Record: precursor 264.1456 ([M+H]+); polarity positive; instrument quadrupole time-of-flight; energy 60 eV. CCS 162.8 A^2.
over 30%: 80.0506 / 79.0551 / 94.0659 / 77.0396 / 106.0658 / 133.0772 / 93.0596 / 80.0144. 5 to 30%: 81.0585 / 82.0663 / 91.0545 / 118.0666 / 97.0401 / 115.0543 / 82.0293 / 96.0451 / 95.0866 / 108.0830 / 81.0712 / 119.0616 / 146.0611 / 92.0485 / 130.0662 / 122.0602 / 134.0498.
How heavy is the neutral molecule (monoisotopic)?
263.1382
Best-matching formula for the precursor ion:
C12H18N5O2+
Which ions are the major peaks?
106.0658 C7H8N+, 94.0659 C6H8N+, 80.0506 C5H6N+, 79.0551 C6H7+, 77.0396 C6H5+
Fragment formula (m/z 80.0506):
C5H6N+
Precursor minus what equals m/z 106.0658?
C5H10N4O2
Anyone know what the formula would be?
C12H17N5O2
Unsaturation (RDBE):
7
Which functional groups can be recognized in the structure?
amide
In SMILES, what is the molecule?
NC(=O)Cn1cc(C(=O)NCC2(C3CC3)CC2)nn1
